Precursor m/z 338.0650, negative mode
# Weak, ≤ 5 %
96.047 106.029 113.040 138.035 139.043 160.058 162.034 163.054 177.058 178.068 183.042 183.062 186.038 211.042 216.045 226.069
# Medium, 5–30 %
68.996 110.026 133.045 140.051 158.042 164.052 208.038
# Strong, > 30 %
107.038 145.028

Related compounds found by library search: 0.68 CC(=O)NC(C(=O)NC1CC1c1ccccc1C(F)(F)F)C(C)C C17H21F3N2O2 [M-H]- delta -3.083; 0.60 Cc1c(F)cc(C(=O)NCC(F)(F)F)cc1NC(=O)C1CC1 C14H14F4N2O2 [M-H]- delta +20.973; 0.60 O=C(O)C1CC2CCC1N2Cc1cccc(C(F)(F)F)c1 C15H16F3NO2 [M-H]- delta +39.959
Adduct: [M-H]-
MolecularFormula: C16H12F3NO4
The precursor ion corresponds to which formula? C16H11F3NO4-
Top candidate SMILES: O=C(O)c1coc(C(=O)NC2CC2c2ccccc2C(F)(F)F)c1
Library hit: 5-({2-[2-(trifluoromethyl)phenyl]cyclopropyl}carbamoyl)furan-3-carboxylic acid
Which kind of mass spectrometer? Bruker timsTOF Pro 2
Collision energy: 60 eV
CCS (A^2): 186.3
